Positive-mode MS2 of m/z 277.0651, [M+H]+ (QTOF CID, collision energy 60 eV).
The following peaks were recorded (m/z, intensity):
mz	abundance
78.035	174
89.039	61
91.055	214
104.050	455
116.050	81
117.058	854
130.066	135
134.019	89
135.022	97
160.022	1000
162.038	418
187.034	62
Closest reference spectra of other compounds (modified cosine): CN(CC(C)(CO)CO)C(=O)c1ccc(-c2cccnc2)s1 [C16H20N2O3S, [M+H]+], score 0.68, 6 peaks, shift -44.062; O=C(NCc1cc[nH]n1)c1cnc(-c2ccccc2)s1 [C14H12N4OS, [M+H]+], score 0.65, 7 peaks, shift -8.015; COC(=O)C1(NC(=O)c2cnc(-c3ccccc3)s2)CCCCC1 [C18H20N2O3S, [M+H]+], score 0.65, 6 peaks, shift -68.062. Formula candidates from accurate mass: C8H15F3N2OS2 (+0.1 ppm), C13H12N2O3S (+3.5 ppm), C10H11ClF2N4O (-4.1 ppm), C11H14F2N2S2 (+4.3 ppm); 49 CHNOPSFCl formulas within 10 ppm. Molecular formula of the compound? C13H12N2O3S. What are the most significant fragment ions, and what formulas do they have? 162.038 C9H8NS+, 160.022 C9H6NS+, 78.035 C5H4N+. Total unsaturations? 9. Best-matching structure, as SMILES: CC(NC(=O)c1ccc(-c2cccnc2)s1)C(=O)O.
